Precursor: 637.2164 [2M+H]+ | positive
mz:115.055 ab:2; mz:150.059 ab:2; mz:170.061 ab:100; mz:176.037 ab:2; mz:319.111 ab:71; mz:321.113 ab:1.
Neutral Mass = 318.1038
Formula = C16H18N2O3S
Name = 3-(3-methanesulfonylpyrrolidine-1-carbonyl)-4-phenyl-1H-pyrrole
Smiles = CS(=O)(=O)C1CCN(C(=O)c2c[nH]cc2-c2ccccc2)C1
Instrument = Bruker timsTOF Pro 2
Collision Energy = 40 eV
Ccs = 239.7
